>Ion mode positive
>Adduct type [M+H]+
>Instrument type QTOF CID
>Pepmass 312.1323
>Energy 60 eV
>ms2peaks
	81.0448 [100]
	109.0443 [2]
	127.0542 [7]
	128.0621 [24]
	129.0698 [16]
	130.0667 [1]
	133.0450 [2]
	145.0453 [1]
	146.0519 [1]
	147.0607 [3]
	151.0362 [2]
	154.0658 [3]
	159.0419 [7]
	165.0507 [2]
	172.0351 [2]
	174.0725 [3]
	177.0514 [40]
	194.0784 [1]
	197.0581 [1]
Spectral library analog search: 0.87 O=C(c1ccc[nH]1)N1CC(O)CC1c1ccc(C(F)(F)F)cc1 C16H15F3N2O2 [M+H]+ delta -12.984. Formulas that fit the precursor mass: C15H16F3N3O (+1.5 ppm), C14H21ClF3NO (-4.3 ppm), C11H23FN3O2PS (+5.7 ppm), C8H13F4N9 (+6.5 ppm), C12H20F3N3OS (-9.3 ppm); 36 CHNOPSFCl formulas within 10 ppm. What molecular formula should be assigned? C15H16F3N3O. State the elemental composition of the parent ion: C15H17F3N3O+. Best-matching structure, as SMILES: OC1CC(c2cccc(C(F)(F)F)c2)N(Cc2c[nH]cn2)C1.
